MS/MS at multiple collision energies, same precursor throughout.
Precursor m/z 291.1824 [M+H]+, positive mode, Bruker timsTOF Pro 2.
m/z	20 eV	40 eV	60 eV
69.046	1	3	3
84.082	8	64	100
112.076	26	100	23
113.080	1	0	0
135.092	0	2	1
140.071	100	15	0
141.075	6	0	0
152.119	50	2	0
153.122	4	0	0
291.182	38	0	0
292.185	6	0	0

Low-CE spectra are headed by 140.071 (C7H10NO2+); high-CE spectra are headed by 84.082 (C5H10N+).
Note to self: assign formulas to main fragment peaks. 152.119 C8H14N3+, 140.071 C7H10NO2+, 112.076 C6H10NO+, 84.082 C5H10N+. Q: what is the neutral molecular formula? C15H22N4O2. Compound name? 1-{2-[2-(1H-imidazol-2-yl)piperidin-1-yl]-2-oxoethyl}piperidin-2-one. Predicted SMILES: O=C(CN1CCCCC1=O)N1CCCCC1c1ncc[nH]1.
